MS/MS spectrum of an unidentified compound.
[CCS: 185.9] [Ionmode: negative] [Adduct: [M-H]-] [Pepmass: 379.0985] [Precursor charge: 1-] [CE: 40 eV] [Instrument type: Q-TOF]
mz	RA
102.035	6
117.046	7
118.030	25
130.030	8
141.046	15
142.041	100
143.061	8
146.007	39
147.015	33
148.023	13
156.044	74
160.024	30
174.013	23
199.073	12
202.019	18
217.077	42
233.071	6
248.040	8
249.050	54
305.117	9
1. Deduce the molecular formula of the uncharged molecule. C18H16N6O2S
2. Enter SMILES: COc1ccccc1CNC(=O)CSc1nc2ccccc2c2nnnn12
